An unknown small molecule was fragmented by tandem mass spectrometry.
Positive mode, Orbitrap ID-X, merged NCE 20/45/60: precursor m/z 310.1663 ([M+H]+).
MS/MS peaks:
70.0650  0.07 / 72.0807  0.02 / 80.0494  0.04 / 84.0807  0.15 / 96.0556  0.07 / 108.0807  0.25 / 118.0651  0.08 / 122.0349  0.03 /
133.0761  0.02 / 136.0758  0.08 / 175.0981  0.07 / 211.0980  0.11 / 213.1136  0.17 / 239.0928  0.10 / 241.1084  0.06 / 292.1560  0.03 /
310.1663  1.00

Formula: C17H19N5O
Name: 2-(3-METHYLPHENYL)-5-[(PYRROLIDIN-1-YL)METHYL]-4H,7H-[1,2,4]TRIAZOLO[1,5-A]PYRIMIDIN-7-ONE
Smiles: Cc1cccc(-c2nc3nc(CN4CCCC4)cc(=O)n3[nH]2)c1
